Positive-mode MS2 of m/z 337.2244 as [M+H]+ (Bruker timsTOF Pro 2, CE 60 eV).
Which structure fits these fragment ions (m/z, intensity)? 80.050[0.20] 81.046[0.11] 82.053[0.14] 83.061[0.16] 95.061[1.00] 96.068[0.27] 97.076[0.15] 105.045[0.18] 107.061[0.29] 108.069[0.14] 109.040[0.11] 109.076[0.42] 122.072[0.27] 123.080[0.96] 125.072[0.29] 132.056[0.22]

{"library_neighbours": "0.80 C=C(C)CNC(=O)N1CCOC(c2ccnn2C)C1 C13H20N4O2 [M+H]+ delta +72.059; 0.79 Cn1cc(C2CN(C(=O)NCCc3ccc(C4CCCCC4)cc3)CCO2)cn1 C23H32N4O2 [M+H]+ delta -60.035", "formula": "C17H28N4O3", "groups": "urea; morpholine; pyrazole", "smiles": "Cn1cc(C2CN(C(=O)NCCOC3CCCCC3)CCO2)cn1"}
